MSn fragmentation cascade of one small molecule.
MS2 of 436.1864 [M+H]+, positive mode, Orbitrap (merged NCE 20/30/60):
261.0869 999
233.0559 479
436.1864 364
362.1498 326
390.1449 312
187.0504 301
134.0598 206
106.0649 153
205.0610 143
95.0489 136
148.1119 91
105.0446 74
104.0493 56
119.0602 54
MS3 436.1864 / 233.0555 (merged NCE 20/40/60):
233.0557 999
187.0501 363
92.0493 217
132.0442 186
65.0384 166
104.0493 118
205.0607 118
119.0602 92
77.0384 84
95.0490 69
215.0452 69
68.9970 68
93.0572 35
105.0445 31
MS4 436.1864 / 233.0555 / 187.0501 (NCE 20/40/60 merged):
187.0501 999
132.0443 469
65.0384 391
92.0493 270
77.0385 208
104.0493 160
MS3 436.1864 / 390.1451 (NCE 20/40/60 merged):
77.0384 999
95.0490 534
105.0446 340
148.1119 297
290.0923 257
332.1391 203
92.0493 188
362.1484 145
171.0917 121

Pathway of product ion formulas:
C24H26N3O5+, minus C13H17NO gives C11H9N2O4+, minus CH2O2 gives C10H7N2O2+
C24H26N3O5+, minus C2H6O gives C22H20N3O4+
Q: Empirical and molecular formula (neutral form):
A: C24H25N3O5
Q: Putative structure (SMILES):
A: CCOC(=O)c1nn(-c2ccccc2)c(=O)cc1OCC(=O)Nc1ccc(C(C)C)cc1
